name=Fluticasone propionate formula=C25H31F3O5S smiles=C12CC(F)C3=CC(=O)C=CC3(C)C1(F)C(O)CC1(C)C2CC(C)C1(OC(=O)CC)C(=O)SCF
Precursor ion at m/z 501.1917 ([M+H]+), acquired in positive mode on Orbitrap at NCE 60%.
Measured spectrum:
79.0538 = 14 (C6H7+)
91.0538 = 27 (C7H7+)
105.0694 = 20 (C8H9+)
107.0851 = 39 (C8H11+)
121.0644 = 100 (C8H9O+)
131.0852 = 20
139.0551 = 17 (C8H8FO+)
145.0646 = 16 (C10H9O+)
159.0801 = 28 (C11H11O+)
171.0801 = 35
177.0703 = 16
179.0863 = 34 (C11H12FO+)
185.0594 = 21 (C12H9O2+)
205.0656 = 18 (C12H10FO2+)
209.0963 = 12
245.0959 = 25
260.1191 = 35
261.1267 = 19
275.1427 = 12
